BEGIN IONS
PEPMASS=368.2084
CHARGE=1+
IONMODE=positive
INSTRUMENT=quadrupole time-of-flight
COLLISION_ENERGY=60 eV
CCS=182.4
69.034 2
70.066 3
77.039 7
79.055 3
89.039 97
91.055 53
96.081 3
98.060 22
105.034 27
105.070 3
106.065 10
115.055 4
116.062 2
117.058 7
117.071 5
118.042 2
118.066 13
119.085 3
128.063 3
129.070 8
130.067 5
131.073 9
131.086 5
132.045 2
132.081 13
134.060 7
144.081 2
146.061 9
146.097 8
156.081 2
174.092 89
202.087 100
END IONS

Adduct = [M+H]+
Neutral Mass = 367.2008
Formula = C20H25N5O2
Fragments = 202.087 C12H12NO2+; 174.092 C11H12NO+; 89.039 C7H5+
Groups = amide; lactam; benzene ring; piperidine
Name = 1-[(4-{4-[(1H-1,2,4-triazol-1-yl)methyl]piperidine-1-carbonyl}phenyl)methyl]pyrrolidin-2-one
Smiles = O=C1CCCN1Cc1ccc(C(=O)N2CCC(Cn3cncn3)CC2)cc1
